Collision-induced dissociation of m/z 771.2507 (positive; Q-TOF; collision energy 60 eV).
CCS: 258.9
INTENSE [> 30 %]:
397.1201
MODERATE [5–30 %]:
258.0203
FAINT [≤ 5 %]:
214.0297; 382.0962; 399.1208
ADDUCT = [2M+Na]+
FORMULA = C19H22N2O4S
SMILES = COc1ccccc1-c1nc(C(=O)N2CCCCC2CCC(=O)O)cs1
